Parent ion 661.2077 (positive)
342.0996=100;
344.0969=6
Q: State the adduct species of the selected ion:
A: [2M+Na]+
Q: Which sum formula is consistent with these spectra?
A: C16H18ClN3O2
Q: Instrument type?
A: Bruker timsTOF Pro 2
Q: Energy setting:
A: stepped 20/40/60 eV
Q: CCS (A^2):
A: 259.6
